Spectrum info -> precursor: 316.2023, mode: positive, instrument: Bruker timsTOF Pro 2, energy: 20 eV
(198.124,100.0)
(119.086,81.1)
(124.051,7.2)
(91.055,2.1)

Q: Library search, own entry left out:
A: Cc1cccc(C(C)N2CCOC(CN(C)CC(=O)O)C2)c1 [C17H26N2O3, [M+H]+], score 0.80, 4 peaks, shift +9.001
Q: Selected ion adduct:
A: [M+H]+
Q: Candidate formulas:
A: C10H27ClFN7O (+0.2 ppm), C18H25N3O2 (+1.1 ppm), C16H30NO3P (-4.1 ppm), C13H25F4N3O (+5.2 ppm); 18 CHNOPSFCl formulas within 10 ppm
Q: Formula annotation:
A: C18H25N3O2
Q: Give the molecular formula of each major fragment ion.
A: 198.124 C9H16N3O2+, 124.051 C5H6N3O+, 119.086 C9H11+
Q: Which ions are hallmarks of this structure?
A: 91.055 = benzyl/tropylium
Q: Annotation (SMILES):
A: Cc1nnc(CC(=O)N(CC(C)C)C(C)c2ccccc2C)o1
